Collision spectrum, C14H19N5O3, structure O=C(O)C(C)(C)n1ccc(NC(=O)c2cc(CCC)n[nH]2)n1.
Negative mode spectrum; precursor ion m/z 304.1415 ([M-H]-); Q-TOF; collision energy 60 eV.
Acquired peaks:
high, > 30 % | 108.020
mid, 5–30 % | 109.077,81.045,93.046
low, ≤ 5 % | 134.072,80.037,105.033,66.035
Collision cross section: 178.1
